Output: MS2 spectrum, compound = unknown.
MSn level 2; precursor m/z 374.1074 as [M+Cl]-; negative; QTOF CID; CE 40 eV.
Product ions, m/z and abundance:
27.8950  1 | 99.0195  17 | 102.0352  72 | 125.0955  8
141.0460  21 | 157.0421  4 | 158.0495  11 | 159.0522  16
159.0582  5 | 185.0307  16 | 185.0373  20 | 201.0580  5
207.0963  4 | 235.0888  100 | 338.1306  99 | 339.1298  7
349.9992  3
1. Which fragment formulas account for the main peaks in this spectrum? 338.1306 C19H17FN3O2-; 235.0888 C12H12FN2O2-; 141.0460 C9H5N2-; 102.0352 C7H4N-; 99.0195 C3H3N2O2-
2. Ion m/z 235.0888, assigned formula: C12H12FN2O2-
3. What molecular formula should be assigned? C19H18FN3O2
4. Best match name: 2-[(4-cyanophenyl)formamido]-N-[2-(4-fluorophenyl)propan-2-yl]acetamide
5. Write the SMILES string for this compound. CC(C)(NC(=O)CNC(=O)c1ccc(C#N)cc1)c1ccc(F)cc1
